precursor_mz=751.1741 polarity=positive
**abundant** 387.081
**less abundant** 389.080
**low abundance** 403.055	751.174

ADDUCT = [2M+Na]+
FORMULA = C17H20N2O3S2
PRECURSOR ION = C34H40N4NaO6S4+
INSTRUMENT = Bruker timsTOF Pro 2
COLLISION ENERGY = 20 eV
CCS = 275.9
